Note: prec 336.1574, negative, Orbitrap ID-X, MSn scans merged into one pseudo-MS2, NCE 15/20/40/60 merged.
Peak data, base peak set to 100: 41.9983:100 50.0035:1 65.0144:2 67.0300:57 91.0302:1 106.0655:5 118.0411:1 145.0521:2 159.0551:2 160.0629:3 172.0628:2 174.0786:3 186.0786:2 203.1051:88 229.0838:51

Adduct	[M-H]-
Formula	C17H19N7O
Smiles	Cc1ccc(NC(=O)NCCNc2ccc(-n3cccn3)nn2)cc1
